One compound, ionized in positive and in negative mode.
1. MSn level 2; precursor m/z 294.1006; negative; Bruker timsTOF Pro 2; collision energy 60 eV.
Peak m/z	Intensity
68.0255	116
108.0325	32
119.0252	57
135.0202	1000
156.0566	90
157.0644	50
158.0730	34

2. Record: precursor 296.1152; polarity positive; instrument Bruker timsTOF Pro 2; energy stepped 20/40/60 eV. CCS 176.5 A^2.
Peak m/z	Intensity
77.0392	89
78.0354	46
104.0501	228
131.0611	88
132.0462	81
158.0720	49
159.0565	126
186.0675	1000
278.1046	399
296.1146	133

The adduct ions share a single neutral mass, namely 295.1079 from 294.1006 as [M-H]-, 295.1079 from 296.1152 as [M+H]+.
What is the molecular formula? C15H13N5O2. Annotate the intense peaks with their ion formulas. from the [M+H]+ precursor, 278.1046 C15H12N5O+, 186.0675 C10H8N3O+, 132.0462 C8H6NO+, 104.0501 C7H6N+, 77.0392 C6H5+. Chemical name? N-(4-hydroxypyridin-3-yl)-3-methyl-4-(1H-1,2,4-triazol-1-yl)benzamide. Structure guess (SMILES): Cc1cc(C(=O)Nc2cnccc2O)ccc1-n1cncn1.
